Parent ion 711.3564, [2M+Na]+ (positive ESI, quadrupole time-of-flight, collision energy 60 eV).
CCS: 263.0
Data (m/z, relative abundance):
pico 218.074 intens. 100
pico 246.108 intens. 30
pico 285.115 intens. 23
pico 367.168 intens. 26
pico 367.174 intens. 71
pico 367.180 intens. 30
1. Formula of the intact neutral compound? C18H24N4O3
2. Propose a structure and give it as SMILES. Cc1cccc(C)c1OCC(=O)N(C)CC1OCCC1c1ncn[nH]1
